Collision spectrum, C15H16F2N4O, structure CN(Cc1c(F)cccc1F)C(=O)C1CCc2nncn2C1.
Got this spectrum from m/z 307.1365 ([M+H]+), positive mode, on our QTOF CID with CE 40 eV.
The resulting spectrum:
122.072 7
127.036 100 C7H5F2+
150.067 3 C7H8N3O+
170.078 18 C9H10F2N+
212.089 3 C11H12F2NO+
307.138 7 C15H17F2N4O+
CCS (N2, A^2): 167.1
